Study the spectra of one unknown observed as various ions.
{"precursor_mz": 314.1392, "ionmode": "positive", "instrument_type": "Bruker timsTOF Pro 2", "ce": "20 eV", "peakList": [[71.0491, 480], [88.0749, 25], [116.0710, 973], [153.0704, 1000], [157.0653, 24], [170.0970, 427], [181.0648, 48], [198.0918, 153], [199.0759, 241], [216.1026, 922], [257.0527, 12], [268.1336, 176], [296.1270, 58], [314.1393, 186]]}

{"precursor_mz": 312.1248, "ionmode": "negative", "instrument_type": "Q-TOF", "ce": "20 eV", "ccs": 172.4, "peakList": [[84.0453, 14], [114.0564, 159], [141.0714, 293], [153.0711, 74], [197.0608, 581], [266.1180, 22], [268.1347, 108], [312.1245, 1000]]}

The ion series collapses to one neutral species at 313.1319 from 314.1392 as [M+H]+; 313.1321 from 312.1248 as [M-H]-.
FORMULA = C18H19NO4
FRAGMENTS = from the [M+H]+ precursor, 216.1026 C13H14NO2+; 170.0970 C12H12N+; 153.0704 C12H9+; 116.0710 C5H10NO2+; 71.0491 C4H7O+
SMILES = O=C(O)C(Cc1cccc2ccccc12)NC(=O)C1CCCO1
